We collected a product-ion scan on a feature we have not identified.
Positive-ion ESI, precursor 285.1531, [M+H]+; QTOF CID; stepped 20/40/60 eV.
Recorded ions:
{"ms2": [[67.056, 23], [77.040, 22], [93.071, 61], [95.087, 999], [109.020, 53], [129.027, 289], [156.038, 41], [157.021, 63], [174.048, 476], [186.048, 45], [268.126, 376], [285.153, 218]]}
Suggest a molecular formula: C13H18F2N4O. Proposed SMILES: C1CCC(N)(CNC(=O)c2cc(C(F)F)ncn2)CC1. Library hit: N-[(1-aminocyclohexyl)methyl]-6-(difluoromethyl)pyrimidine-4-carboxamide.
